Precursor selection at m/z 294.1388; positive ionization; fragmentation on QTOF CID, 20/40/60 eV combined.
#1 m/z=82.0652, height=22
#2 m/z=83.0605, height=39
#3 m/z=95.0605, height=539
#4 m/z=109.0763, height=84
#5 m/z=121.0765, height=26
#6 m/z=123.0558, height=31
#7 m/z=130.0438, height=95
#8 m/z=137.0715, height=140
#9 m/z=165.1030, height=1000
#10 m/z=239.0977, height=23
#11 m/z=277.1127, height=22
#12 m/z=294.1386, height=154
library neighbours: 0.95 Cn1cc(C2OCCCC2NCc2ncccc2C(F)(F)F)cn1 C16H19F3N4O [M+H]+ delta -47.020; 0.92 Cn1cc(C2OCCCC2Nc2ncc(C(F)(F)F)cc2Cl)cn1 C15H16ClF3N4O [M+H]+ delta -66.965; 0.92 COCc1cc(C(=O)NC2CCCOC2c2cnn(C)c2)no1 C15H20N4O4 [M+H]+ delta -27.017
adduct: [M+H]+
formula: C13H19N5OS
precursor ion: C13H20N5OS+
smiles: C1COC(c2cnn(C)c2)C(Nc2nc(CC)ns2)C1
